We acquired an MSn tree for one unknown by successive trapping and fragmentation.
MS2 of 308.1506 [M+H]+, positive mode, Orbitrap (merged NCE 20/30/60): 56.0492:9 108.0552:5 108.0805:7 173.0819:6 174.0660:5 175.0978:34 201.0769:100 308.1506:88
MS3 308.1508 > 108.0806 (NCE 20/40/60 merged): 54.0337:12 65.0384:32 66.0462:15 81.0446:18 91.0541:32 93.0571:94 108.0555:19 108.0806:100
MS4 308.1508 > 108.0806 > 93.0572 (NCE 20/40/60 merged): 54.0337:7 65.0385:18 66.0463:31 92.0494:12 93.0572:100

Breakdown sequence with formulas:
C17H18N5O+ -(C10H8N4O)-> C7H10N+ -(CH3)-> C6H7N+
Formula	C17H17N5O
Name	3-{2-CYCLOPROPYL-[1,2,4]TRIAZOLO[1,5-A]PYRIDIN-8-YL}-1-(4-METHYLPHENYL)UREA
Smiles	Cc1ccc(NC(=O)Nc2cccn3nc(C4CC4)nc23)cc1
